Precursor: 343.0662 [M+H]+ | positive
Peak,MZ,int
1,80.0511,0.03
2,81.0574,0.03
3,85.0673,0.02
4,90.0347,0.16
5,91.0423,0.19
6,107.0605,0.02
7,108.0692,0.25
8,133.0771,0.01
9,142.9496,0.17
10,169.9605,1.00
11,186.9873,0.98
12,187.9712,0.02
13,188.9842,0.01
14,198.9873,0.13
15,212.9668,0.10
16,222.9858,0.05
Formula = C14H19BrN2O3
Smiles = c1(NC(=O)CCOCC2CCCO2)cc(C)c(Br)cn1
Name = N-(5-bromo-4-methylpyridin-2-yl)-3-[(oxolan-2-yl)methoxy]propanamide
Instrument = Bruker timsTOF Pro 2
Collision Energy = 60 eV
Ccs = 167.3
